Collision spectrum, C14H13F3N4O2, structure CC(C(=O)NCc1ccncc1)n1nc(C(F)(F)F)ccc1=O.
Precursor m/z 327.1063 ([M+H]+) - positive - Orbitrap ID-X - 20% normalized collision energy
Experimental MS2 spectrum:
- small: 108.0680 [C6H8N2+],163.0866 [C9H11N2O+]
- medium: 109.0759 [C6H9N2+],191.0426 [C7H6F3N2O+]
- large: 219.0377 [C8H6F3N2O2+],327.1063 [C14H14F3N4O2+]
